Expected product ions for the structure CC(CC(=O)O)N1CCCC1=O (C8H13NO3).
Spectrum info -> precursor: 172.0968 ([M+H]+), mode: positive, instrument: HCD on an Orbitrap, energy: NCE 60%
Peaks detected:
strong (>30%): 69.0332 112.0754
medium (5-30%): 86.0598 84.0805 41.0385 44.0493
weak (<5%): 69.0695 43.0177
